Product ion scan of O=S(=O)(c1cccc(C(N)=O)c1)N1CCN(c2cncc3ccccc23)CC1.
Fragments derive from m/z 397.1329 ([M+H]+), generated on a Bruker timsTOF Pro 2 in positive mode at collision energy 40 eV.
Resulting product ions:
large | 171.093 [C11H11N2+]
medium | 157.078	210.103 [C13H12N3+]	212.118 [C13H14N3+]	213.127	380.106 [C20H18N3O3S+]	397.133 [C20H21N4O3S+]
small | 156.069
